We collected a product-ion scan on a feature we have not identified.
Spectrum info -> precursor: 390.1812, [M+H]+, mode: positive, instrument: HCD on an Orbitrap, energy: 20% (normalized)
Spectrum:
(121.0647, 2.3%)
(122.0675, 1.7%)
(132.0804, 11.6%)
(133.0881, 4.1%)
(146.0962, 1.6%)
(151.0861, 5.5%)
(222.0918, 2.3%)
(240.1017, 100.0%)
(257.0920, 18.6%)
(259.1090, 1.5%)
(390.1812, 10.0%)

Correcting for [M+H]+, the parent compound comes out at 390.1812 - 1.0073 = 389.1739 Da.
45 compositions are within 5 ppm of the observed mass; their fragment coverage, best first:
C23H23N3O3 0.0 ppm, 99%
C13H21F2N9O3 +1.0 ppm, 99%
C16H23N9OS -1.8 ppm, 99%
Tied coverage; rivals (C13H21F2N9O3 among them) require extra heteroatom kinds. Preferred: C23H23N3O3, 0.0 ppm, RDBE 14.
Given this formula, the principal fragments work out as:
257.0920 C14H13N2O3+, loss of C9H11N
240.1017 C15H14NO2+, loss of C8H10N2O
151.0861 C8H11N2O+, loss of C15H13NO2
133.0881 C9H11N+, loss of C14H13N2O3
132.0804 C9H10N+, loss of C14H14N2O3
Fragment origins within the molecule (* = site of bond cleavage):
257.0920 *Cc1occc1C(=O)Nc1ccc(NC(C)=O)cc1
240.1017 *C(=O)c1ccoc1CN1c2ccccc2CC1C
151.0861 *Nc1ccc(NC(C)=O)cc1
133.0881 *N1c2ccccc2CC1C
Formula C23H23N3O3 - structure CC(=O)Nc1ccc(NC(=O)c2ccoc2CN2c3ccccc3CC2C)cc1.
